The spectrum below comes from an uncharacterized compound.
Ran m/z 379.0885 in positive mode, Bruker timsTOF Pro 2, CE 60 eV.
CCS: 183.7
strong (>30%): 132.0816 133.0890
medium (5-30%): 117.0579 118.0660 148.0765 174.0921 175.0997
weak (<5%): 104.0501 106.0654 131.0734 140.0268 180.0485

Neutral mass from [M+H]+: 379.0885 - 1.0073 = 378.0812 Da.
Elemental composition C18H19ClN2O3S (+1.9 ppm, RDBE 10), picked from 167 formulas within 10 ppm.
Annotated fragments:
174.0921 C11H12NO+, loss of C7H8ClNO2S
148.0765 C9H10NO+, loss of C9H10ClNO2S
140.0268 C7H7ClN+, loss of C11H13NO3S
133.0890 C9H11N+, loss of C9H9ClNO3S
132.0816 C9H10N+, loss of C9H10ClNO3S
118.0660 C8H8N+, loss of C10H12ClNO3S
117.0579 C8H7N+, loss of C10H13ClNO3S
Which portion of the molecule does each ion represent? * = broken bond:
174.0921 *c1ccc2c(c1)CCCN2C(C)=O
140.0268 *Nc1cc(Cl)ccc1C
133.0890 *c1ccc2c(c1)CCCN2*
132.0816 *c1ccc2c(c1)CCCN2*
The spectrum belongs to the C18H19ClN2O3S compound CC(=O)N1CCCc2cc(S(=O)(=O)Nc3cc(Cl)ccc3C)ccc21.
